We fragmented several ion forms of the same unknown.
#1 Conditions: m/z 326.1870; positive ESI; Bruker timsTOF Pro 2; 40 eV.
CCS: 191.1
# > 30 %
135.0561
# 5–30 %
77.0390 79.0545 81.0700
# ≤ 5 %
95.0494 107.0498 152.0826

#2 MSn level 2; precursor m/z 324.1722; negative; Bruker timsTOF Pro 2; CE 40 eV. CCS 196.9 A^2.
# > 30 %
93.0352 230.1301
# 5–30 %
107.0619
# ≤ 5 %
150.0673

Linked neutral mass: 325.1797 from 326.1870 as [M+H]+; 325.1795 from 324.1722 as [M-H]-
Question: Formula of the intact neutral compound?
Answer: C19H23N3O2
Question: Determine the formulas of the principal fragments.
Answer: from the [M+H]+ precursor, 135.0561 C7H7N2O+, 81.0700 C6H9+, 79.0545 C6H7+, 77.0390 C6H5+
Question: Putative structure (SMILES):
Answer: O=C(NC1CCC(Oc2ccccc2)CC1)c1cc(C2CC2)[nH]n1
